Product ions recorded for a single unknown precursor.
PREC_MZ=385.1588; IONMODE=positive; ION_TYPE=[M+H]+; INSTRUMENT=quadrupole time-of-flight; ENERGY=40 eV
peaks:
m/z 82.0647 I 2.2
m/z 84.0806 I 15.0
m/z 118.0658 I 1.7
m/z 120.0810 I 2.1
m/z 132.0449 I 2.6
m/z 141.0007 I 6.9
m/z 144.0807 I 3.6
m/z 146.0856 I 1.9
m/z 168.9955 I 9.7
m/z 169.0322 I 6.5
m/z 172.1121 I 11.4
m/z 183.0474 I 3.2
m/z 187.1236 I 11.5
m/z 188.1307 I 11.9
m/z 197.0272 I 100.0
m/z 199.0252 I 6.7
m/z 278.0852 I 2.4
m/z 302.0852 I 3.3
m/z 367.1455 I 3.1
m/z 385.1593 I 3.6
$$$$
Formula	C21H24N2O3S
Smiles	CCS(=O)(=O)c1cccc(C(=O)N2CC3CCCN3Cc3ccccc32)c1
Name	9-[3-(ethanesulfonyl)benzoyl]-3,9-diazatricyclo[8.4.0.0,3,7]tetradeca-1(14),10,12-triene
